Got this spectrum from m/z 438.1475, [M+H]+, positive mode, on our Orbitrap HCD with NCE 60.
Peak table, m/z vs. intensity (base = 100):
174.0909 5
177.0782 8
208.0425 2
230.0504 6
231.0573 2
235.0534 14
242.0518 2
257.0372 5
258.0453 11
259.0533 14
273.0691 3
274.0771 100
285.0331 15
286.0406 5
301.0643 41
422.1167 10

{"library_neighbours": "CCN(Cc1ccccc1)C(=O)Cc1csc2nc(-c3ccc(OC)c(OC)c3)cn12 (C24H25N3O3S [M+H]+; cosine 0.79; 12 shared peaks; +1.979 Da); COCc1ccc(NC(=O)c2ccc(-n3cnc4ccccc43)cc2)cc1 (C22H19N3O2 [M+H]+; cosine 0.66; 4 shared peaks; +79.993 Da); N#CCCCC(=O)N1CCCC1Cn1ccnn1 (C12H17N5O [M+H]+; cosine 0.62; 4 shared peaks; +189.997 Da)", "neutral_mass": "437.1409", "formula": "C23H23N3O4S", "fragments": "301.0643 C15H13N2O3S+; 285.0331 C14H9N2O3S+; 274.0771 C14H14N2O2S+; 259.0533 C13H11N2O2S+; 258.0453 C13H10N2O2S+", "groups": "amide; methoxy; benzene ring; imidazole; thiazole", "smiles": "CCOc1ccccc1NC(=O)Cc1csc2nc(-c3ccc(OC)c(OC)c3)cn12", "name": "2-[6-(3,4-DIMETHOXYPHENYL)IMIDAZO[2,1-B][1,3]THIAZOL-3-YL]-N-(2-ETHOXYPHENYL)ACETAMIDE"}
